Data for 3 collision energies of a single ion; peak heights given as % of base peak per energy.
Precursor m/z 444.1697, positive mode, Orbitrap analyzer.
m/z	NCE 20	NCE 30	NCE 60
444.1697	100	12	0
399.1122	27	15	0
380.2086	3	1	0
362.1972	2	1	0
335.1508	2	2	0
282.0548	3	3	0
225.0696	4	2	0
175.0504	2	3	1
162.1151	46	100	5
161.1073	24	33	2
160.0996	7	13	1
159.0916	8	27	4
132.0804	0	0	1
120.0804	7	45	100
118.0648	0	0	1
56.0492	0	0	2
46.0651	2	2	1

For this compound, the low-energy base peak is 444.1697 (C21H26N5O4S+) and the high-energy base peak is 120.0804 (C8H10N+).
{"adduct": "[M+H]+", "fragments": "399.1122 C19H19N4O4S+; 162.1151 C10H14N2+; 161.1073 C10H13N2+; 160.0996 C10H12N2+; 159.0916 C10H11N2+; 120.0804 C8H10N+", "formula": "C21H25N5O4S", "name": "N,N-DIMETHYL-5-{5-METHYL-4-[(4-PHENYLPIPERAZIN-1-YL)SULFONYL]FURAN-2-YL}-1H-PYRAZOLE-4-CARBOXAMIDE", "smiles": "N1(S(=O)(=O)c2cc(-c3[nH]ncc3C(=O)N(C)C)oc2C)CCN(c2ccccc2)CC1"}
